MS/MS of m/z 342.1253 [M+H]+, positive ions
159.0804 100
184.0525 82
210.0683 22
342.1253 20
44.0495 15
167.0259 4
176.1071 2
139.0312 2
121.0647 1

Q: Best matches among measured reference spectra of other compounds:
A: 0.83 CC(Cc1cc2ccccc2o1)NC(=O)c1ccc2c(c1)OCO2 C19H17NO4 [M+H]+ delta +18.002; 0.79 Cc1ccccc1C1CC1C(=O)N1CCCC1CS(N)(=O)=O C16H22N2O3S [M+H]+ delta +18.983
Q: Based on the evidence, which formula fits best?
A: C20H20ClNO2
Q: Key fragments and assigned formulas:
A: 210.0683 C11H13ClNO+; 184.0525 C9H11ClNO+; 167.0259 C9H8ClO+; 159.0804 C11H11O+; 44.0495 C2H6N+
Q: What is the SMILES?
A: CC(Cc1cc2ccccc2o1)NC(=O)CCc1cccc(Cl)c1
Q: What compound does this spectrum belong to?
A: N-[1-(1-benzofuran-2-yl)propan-2-yl]-3-(3-chlorophenyl)propanamide
Q: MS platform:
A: Orbitrap ID-X
Q: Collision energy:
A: NCE 15%
